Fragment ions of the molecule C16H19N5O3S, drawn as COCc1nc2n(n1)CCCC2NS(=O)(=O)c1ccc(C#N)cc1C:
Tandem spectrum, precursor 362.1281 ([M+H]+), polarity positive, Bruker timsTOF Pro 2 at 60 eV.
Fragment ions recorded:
# m/z	relative abundance
68.050	0.19
83.048	0.43
96.056	0.17
97.064	0.11
116.050	0.15
136.088	0.18
149.083	0.37
150.091	1.00
Collision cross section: 186.7
